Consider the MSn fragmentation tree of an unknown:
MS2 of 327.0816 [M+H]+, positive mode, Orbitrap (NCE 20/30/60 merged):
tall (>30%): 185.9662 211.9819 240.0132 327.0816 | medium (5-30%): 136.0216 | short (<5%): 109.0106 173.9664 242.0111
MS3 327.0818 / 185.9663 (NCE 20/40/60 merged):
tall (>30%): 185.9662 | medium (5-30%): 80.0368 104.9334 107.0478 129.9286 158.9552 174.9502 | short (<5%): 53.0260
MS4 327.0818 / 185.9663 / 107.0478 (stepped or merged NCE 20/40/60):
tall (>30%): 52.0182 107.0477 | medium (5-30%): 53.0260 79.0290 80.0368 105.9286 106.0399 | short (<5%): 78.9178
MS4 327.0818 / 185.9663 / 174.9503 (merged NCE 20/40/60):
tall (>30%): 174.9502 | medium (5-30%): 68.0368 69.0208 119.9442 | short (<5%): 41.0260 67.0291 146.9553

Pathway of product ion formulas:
C13H20BrN4O+, minus C8H15NO gives C5H5BrN3+, minus Br gives C5H5N3+
1. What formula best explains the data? C13H19BrN4O
2. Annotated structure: c1(N2CCC(N3CCC(O)C3)CC2)ncc(Br)cn1
3. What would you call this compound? 1-[1-(5-Bromopyrimidin-2-yl)piperidin-4-yl]pyrrolidin-3-ol
